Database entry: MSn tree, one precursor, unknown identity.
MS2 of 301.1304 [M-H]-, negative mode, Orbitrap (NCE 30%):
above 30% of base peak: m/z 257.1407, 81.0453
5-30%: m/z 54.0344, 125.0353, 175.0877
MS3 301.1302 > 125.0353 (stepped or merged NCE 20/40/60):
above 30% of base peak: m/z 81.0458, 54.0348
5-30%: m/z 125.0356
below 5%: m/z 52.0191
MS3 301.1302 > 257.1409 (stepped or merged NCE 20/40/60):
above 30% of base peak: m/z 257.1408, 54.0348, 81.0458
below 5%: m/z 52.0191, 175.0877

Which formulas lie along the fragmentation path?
C15H17N4O3- -(C10H12N2O)-> C5H5N2O2-
C15H17N4O3- -(CO2)-> C14H17N4O-
Question: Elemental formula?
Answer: C15H18N4O3
Question: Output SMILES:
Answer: Cc1c(NC(=O)c2c(C(=O)O)cnn2C)cccc1N(C)C
